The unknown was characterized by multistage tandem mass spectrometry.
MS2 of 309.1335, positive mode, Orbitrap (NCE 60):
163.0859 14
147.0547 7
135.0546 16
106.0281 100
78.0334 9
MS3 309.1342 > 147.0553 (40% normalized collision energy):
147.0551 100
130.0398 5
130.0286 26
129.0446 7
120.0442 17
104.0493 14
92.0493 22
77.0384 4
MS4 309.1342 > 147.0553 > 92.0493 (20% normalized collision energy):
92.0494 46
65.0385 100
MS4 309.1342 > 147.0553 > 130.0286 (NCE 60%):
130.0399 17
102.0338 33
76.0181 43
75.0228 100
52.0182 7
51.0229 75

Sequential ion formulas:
C17H17N4O2+ -(C9H10N2O)-> C8H7N2O+ -(C2HNO)-> C6H6N+
C17H17N4O2+ -(C9H10N2O)-> C8H7N2O+ -(H3N)-> C8H4NO+
Adduct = [M+H]+
Formula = C17H16N4O2
Smiles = c1cc(C(=O)NCCCn2cnc3ccccc3c2=O)ccn1
